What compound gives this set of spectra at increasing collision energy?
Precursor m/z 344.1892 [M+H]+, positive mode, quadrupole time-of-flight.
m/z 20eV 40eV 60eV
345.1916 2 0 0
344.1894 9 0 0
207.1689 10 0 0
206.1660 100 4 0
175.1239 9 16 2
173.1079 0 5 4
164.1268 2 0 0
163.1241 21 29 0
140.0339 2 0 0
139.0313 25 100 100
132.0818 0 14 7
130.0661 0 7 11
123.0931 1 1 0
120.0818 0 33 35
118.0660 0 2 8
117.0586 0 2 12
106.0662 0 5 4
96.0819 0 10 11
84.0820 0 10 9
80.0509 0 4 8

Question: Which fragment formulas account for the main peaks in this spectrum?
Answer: 139.0313 C6H4FN2O+; 96.0819 C6H10N+; 84.0820 C5H10N+
Question: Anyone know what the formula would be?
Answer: C18H22FN5O
Question: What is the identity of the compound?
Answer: 1-(3-fluoropyridin-4-yl)-3-methyl-3-{[(2R,3S)-1-methyl-2-(pyridin-3-yl)pyrrolidin-3-yl]methyl}urea
Question: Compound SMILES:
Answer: c1(C2C(CN(C)C(=O)Nc3ccncc3F)CCN2C)cccnc1
